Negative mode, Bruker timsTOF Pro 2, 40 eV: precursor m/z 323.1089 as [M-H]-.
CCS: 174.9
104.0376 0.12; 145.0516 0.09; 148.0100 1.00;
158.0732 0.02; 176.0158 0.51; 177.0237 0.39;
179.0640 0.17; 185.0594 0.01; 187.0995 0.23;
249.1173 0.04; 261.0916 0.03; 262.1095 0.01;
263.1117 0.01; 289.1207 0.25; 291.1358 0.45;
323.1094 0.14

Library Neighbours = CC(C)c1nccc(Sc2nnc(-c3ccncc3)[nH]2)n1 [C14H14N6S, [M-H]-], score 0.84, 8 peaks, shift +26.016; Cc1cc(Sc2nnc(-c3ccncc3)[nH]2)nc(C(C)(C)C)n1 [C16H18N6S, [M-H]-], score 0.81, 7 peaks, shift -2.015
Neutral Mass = 324.1157
Formula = C16H16N6S
Fragments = 179.0640 C9H11N2S-; 177.0237 C7H5N4S-; 176.0158 C7H4N4S-; 148.0100 C7H4N2S-; 145.0516 C7H5N4-; 104.0376 C6H4N2-
Rdbe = 12
Groups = pyridine, pyrimidine
Smiles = c1cc(-c2nnc(Sc3ncnc4c3CCCCC4)[nH]2)ccn1
